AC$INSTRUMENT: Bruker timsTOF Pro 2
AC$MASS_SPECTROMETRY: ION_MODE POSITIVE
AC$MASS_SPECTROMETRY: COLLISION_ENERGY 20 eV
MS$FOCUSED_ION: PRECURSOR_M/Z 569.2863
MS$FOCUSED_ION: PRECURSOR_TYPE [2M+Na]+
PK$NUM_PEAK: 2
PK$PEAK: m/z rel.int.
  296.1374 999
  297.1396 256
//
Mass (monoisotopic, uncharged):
273.1477
Which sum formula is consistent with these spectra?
C15H19N3O2
Q: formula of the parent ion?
C30H38N6NaO4+
Which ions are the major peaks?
296.1374 C15H19N3NaO2+
